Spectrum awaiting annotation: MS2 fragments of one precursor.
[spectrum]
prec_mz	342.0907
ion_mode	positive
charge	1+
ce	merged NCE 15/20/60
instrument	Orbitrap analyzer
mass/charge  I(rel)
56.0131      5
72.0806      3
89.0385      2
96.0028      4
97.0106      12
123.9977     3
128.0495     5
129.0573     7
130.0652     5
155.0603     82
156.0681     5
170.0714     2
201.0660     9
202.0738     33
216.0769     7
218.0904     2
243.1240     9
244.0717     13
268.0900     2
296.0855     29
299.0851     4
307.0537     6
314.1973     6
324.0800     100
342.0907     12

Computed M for [M+H]+: 342.0907 - 1.0073 = 341.0834
Exam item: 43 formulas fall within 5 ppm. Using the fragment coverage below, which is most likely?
C17H15N3O3S 0.0 ppm, 95%
C9H17ClFN7O2S -0.8 ppm, 94%
C12H16ClN7OS +2.5 ppm, 80%
C11H16N7O2PS +3.1 ppm, 80%
C14H13F2N3O5 +3.2 ppm, 79%
Tied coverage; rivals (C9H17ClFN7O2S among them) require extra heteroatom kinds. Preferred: C17H15N3O3S, 0.0 ppm, RDBE 12.
Fragment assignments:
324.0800 C17H14N3O2S+, loss of water (H2O)
296.0855 C16H14N3OS+, loss of formic acid (or H2O + CO) (CH2O2)
244.0717 C12H10N3O3+, loss of C5H6S
202.0738 C11H10N2O2+, loss of C6H6NOS
201.0660 C11H9N2O2+, loss of C6H7NOS
155.0603 C10H7N2+, loss of C7H9NO3S
97.0106 C5H5S+, loss of C12H11N3O3
Matched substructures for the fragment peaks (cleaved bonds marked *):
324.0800 *C(=O)c1ccn(-c2cccc(CNC(=O)Cc3cccs3)c2)n1
296.0855 *c1ccn(-c2cccc(CNC(=O)Cc3cccs3)c2)n1
244.0717 *C(=O)NCc1cccc(-n2ccc(C(=O)O)n2)c1
202.0738 *Cc1cccc(-n2ccc(C(=O)O)n2)c1
The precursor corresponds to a C17H15N3O3S species with structure c1(CC(=O)NCc2cccc(-n3ccc(C(=O)O)n3)c2)cccs1.
